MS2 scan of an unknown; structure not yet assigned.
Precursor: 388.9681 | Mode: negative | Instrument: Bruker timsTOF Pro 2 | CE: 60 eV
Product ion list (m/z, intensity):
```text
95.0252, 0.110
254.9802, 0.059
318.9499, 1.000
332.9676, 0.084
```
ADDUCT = [M-H]-
NEUTRAL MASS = 389.9745
PRECURSOR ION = C16H7Cl2N4O2S-
FRAGMENTS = 95.0252 C4H3N2O-
FORMULA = C16H8Cl2N4O2S
RDBE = 14
GROUPS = phenol, benzene ring, thiophene, pyrimidine, aryl chloride
SMILES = O=c1[nH]c(-c2ccc(O)nn2)nc2cc(-c3ccc(Cl)cc3Cl)sc12
